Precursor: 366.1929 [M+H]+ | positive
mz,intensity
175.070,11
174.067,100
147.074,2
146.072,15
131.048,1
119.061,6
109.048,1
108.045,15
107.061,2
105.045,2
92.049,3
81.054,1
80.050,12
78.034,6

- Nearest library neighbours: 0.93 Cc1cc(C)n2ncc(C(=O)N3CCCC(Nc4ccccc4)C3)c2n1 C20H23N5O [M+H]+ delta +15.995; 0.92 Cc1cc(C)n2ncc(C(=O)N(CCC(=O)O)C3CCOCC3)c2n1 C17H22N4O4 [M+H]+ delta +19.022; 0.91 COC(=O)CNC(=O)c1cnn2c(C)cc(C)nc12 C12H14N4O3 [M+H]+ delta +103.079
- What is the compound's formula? C20H23N5O2
- Major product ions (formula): 174.067 C9H8N3O+; 146.072 C8H8N3+; 108.045 C6H6NO+
- RDBE: 12
- What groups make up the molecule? amide; pyridine; pyrazole; pyrimidine
- Suggested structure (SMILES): Cc1cc(C)n2ncc(C(=O)NCc3cccnc3OC3CCCC3)c2n1
- Instrument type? Bruker timsTOF Pro 2
- Collision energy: 60 eV
- Collision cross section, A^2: 190.6
